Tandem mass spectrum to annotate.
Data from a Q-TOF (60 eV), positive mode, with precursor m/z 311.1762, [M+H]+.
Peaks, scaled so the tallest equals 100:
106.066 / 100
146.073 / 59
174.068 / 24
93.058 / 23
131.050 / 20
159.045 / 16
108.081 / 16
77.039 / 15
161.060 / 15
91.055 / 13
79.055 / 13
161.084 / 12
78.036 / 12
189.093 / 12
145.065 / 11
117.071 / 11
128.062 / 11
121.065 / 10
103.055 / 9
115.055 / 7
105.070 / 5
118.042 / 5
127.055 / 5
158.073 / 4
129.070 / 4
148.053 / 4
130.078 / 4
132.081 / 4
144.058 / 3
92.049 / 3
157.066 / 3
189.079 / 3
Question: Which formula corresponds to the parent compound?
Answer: C19H22N2O2
Question: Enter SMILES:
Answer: COc1ccc2oc(C(C)NCc3cccnc3C)c(C)c2c1
